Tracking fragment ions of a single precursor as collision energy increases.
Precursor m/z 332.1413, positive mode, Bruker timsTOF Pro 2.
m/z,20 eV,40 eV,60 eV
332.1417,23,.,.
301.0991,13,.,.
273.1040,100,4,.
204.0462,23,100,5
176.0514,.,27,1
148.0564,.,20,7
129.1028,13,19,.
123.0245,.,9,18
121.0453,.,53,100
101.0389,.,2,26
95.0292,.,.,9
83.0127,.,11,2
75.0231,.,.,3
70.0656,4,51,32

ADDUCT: [M+H]+
FRAGMENTS: 301.0991 C16H14FN2O3+; 273.1040 C15H14FN2O2+; 204.0462 C11H7FNO2+; 176.0514 C10H7FNO+; 148.0564 C9H7FN+; 129.1028 C6H13N2O+; 70.0656 C4H8N+
FORMULA: C17H18FN3O3
SMILES: CNC(=O)C1CCCN1C(=O)Cc1coc(-c2ccc(F)cc2)n1
NAME: 1-{2-[2-(4-fluorophenyl)-1,3-oxazol-4-yl]acetyl}-N-methylpyrrolidine-2-carboxamide
